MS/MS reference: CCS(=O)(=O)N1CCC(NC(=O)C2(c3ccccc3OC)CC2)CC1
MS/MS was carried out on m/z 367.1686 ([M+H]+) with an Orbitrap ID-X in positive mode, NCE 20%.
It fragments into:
+++, >30% | 147.080, 175.076
++, 5-30% | 91.054, 367.169
+, <5% | 119.086
